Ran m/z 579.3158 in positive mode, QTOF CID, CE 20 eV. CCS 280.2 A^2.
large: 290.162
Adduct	[2M+H]+
Formula	C14H19N5O2
